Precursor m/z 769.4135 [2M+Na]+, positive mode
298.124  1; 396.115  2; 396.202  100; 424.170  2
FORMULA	C19H27N5O3
INSTRUMENT	Bruker timsTOF Pro 2
COLLISION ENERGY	40 eV
CCS	272.6
